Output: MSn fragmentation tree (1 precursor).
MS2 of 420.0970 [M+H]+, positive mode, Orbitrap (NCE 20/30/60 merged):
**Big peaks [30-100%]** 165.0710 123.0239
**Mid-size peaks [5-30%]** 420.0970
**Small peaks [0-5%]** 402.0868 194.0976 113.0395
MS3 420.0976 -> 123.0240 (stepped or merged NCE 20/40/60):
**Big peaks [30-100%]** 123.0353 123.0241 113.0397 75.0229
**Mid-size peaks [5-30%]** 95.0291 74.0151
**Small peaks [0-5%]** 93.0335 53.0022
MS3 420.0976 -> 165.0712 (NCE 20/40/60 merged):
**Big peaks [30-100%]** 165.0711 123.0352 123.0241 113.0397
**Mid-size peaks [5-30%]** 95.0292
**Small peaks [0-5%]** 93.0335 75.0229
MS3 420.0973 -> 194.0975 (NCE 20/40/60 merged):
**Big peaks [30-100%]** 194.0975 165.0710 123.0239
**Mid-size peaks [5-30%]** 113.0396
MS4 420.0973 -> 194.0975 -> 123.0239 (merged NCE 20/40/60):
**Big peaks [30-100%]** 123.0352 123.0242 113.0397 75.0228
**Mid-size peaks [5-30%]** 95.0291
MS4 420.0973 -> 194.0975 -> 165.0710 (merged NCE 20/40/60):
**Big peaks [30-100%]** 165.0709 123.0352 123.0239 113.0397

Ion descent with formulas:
C21H24BrFNO2+ -(C14H20BrNO)-> C7H4FO+
C21H24BrFNO2+ -(C11H14BrNO)-> C10H10FO+
C21H24BrFNO2+ -(C10H11BrO)-> C11H13FNO+ -(C4H9N)-> C7H4FO+
C21H24BrFNO2+ -(C10H11BrO)-> C11H13FNO+ -(CH3N)-> C10H10FO+
{"formula": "C21H23BrFNO2", "class": "Organic oxygen compounds > Organooxygen compounds > Carbonyl compounds", "smiles": "O=C(CCCN1CCC(O)(c2ccc(Br)cc2)CC1)c1ccc(F)cc1", "name": "bromperidol"}
